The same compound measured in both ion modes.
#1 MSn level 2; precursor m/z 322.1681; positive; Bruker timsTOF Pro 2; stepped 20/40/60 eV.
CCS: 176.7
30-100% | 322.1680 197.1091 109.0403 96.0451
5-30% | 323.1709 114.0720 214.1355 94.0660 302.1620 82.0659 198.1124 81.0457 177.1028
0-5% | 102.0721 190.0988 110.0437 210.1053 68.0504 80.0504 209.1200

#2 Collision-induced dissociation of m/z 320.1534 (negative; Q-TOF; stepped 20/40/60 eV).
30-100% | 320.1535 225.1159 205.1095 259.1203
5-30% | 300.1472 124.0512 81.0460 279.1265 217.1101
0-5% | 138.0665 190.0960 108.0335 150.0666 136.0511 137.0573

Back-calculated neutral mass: 321.1608 from 322.1681 as [M+H]+; 321.1607 from 320.1534 as [M-H]-.
FORMULA: C15H20FN5O2
FRAGMENTS: from the [M-H]- precursor, 300.1472 C15H18N5O2-; 259.1203 C13H15N4O2-; 225.1159 C10H14FN4O-; 205.1095 C10H13N4O-; 124.0512 C5H6N3O-
SMILES: C1(F)CC(CNC(=O)c2c[nH]c(C)n2)N(Cc2cc(C)no2)C1
